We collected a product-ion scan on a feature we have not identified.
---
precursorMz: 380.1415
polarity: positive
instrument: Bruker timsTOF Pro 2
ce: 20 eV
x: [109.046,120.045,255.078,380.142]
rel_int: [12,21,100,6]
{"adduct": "[M+H]+", "formula": "C21H18FN3O3", "smiles": "Cc1cc(=O)[nH]cc1C(=O)Nc1ccc(C(=O)NCc2ccc(F)cc2)cc1"}
